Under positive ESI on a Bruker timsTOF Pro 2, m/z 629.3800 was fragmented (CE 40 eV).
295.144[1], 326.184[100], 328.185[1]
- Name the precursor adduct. [2M+Na]+
- Exact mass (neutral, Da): 303.1947
- what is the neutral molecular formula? C17H25N3O2
